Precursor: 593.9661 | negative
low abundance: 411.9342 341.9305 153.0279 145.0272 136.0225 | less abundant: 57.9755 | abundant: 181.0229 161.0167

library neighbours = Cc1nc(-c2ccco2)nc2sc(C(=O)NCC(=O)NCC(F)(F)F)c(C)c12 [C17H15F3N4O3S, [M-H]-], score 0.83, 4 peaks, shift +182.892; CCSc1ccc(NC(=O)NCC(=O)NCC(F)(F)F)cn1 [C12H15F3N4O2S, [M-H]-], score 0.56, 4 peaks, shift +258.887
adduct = [M-H]-
formula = C20H14Cl3F6N3O3S
fragments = 181.0229 C5H4F3N2O2-, 161.0167 C5H3F2N2O2-, 136.0225 C7H6NS-
groups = amide; benzene ring; thiophene; trifluoromethyl; aryl chloride
smiles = C(NC(=O)CNC(=O)c1sc(C2=NOC(c3cc(Cl)c(Cl)c(Cl)c3)(C(F)(F)F)C2)cc1C)C(F)(F)F
name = Lotilaner
instrument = Orbitrap ID-X
collision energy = NCE 30
